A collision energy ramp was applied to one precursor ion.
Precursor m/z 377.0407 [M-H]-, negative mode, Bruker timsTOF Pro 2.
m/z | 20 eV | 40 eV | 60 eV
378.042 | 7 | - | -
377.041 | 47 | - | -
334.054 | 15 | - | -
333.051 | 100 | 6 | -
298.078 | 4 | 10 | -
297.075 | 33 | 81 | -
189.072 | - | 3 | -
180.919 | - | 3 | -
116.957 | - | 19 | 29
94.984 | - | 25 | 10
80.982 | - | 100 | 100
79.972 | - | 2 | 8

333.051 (C13H18ClN2O2S2-) dominates at low energy and 80.982 (C4HS-) at high energy.
What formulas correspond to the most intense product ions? 333.051 C13H18ClN2O2S2-; 297.075 C13H17N2O2S2-; 116.957 C4H2ClS-; 94.984 C4HNS-; 80.982 C4HS-. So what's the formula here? C14H19ClN2O4S2. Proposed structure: O=C(O)C(C1CC1)N1CCCN(S(=O)(=O)c2ccc(Cl)s2)CC1.
